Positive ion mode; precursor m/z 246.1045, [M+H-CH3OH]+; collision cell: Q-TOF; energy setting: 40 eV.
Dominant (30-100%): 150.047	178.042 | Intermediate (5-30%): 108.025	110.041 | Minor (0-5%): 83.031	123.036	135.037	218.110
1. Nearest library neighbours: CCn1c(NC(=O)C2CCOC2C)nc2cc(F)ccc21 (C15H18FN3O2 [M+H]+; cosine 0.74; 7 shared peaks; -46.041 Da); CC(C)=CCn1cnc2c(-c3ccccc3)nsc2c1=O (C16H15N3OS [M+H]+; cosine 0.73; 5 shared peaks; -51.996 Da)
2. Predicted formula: C14H16FN3O2
3. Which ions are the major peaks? 178.042 C8H5FN3O+, 150.047 C7H5FN3+
4. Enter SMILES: COC(C)(C(=O)Nc1nc2ccc(F)cc2[nH]1)C1CC1
